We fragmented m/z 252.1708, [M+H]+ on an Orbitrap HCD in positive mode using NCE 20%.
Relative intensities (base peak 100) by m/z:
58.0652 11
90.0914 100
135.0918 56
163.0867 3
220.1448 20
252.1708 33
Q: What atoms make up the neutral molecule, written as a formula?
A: C13H21N3O2
Q: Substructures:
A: amide; methoxy; pyrazole
Q: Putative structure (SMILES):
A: COCCN(C)C(=O)C1CC(C)Cc2cn[nH]c21
